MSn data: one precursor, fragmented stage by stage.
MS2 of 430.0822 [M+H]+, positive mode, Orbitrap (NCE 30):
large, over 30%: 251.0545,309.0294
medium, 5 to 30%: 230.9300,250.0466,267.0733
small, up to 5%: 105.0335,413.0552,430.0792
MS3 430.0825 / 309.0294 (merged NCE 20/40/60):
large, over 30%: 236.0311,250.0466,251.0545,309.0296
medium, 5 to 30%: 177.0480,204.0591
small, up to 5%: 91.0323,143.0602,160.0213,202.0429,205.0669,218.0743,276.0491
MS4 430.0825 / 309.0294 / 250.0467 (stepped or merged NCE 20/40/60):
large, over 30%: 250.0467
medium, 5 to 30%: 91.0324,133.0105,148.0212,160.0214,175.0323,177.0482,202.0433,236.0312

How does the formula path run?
C19H20N5OS3+, minus C7H7NO gives C12H13N4S3+, minus CHNS gives C11H12N3S2+
Composition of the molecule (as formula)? C19H19N5OS3
Inferred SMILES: CSc1nc(NNC(=S)NC(=O)c2ccccc2)c2c3c(sc2n1)CCCC3
